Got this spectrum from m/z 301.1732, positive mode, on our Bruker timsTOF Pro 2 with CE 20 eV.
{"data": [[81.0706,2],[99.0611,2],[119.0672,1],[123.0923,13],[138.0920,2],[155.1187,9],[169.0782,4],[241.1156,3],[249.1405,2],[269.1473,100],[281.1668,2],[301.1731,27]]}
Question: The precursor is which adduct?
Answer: [M+H]+
Question: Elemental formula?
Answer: C15H22F2N2O2
Question: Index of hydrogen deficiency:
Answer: 5
Question: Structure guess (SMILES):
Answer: COCCC1(c2noc(C3CCCC(F)(F)C3)n2)CCC1
